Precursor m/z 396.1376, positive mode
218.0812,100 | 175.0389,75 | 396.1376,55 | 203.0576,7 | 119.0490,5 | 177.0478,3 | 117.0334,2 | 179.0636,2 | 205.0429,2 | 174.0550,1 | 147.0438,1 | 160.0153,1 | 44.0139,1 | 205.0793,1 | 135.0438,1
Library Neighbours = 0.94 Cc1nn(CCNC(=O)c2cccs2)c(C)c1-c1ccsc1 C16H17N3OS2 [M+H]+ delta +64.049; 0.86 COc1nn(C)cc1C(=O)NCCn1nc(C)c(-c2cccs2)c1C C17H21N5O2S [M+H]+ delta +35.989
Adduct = [M+H]+
Neutral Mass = 395.1304
Candidate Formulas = C21H21N3O3S (-0.1 ppm), C13H23ClFN7O2S (-0.8 ppm), C21H19ClFN5 (-2.5 ppm); 69 CHNOPSFCl formulas within 5 ppm
Formula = C21H21N3O3S
Fragments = 218.0812 C12H12NO3+; 203.0576 C11H9NO3+; 175.0389 C10H7O3+; 119.0490 C8H7O+
Smiles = c12oc(C(=O)NCCn3nc(C)c(-c4ccsc4)c3C)cc1cccc2OC
Instrument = Orbitrap ID-X
Collision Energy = merged NCE 20/30/60
